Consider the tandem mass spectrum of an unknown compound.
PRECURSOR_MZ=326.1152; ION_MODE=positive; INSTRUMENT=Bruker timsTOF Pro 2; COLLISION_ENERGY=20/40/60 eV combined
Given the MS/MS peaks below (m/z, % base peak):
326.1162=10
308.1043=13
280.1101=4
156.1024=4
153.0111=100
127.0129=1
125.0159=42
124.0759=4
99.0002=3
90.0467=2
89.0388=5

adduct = [M+H]+
neutral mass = 325.1081
precursor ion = C16H21ClNO4+
fragments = 308.1043 C16H19ClNO3+, 156.1024 C8H14NO2+, 153.0111 C8H6ClO+, 125.0159 C7H6Cl+, 89.0388 C7H5+
neutral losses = H2O (water) to 308.1043
diagnostic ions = 125.0159 = chlorobenzyl
formula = C16H20ClNO4
rdbe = 7
groups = carboxylic acid, amide, methoxy, benzene ring, piperidine, aryl chloride
smiles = COCC1(C(=O)O)CCCN(C(=O)c2ccc(Cl)cc2C)C1
